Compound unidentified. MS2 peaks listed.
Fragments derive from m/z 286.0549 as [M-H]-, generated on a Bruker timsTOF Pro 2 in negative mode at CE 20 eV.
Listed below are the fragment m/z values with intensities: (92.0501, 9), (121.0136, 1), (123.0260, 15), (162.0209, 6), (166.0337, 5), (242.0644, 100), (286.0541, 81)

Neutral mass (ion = [M-H]-): 286.0549 + 1.0073 = 287.0622 Da.
Even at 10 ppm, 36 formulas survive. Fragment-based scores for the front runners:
C9H12F3NO6 +1.8 ppm, 100%
C15H13NO3S +2.0 ppm, 100%
C10H8F3N5O2 -2.9 ppm, 100%
C12H11F2NO5 +5.7 ppm, 100%
The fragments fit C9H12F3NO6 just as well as C15H13NO3S, but the true formula is C15H13NO3S (+2.0 ppm, RDBE 10).
Proposed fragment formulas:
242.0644 C14H12NOS-, loss of carbon dioxide (CO2)
166.0337 C8H8NOS-, loss of C7H4O2
162.0209 C8H4NO3-, loss of C7H8S
123.0260 C7H7S-, loss of C8H5NO3
92.0501 C6H6N-, loss of C9H6O3S
Fragments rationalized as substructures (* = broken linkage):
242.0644 *c1cccc(NC(=O)c2cc3c(s2)CCC3)c1
166.0337 *NC(=O)c1cc2c(s1)CCC2
162.0209 *C(=O)Nc1cccc(C(=O)O)c1
123.0260 *c1cc2c(s1)CCC2
Result: 3-{4H,5H,6H-cyclopenta[b]thiophene-2-amido}benzoic acid | C15H13NO3S | O=C(O)c1cccc(NC(=O)c2cc3c(s2)CCC3)c1
